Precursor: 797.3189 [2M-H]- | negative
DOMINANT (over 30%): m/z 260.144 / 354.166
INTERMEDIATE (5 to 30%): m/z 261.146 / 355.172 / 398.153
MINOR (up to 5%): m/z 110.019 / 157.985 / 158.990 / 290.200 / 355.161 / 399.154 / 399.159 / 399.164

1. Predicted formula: C18H26FN3O4S
2. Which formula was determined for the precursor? C36H51F2N6O8S2-
3. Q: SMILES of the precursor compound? CN1CCCCC1CN1CCN(S(=O)(=O)c2cc(F)cc(C(=O)O)c2)CC1
4. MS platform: Bruker timsTOF Pro 2
5. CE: 60 eV
6. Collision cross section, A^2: 272.7
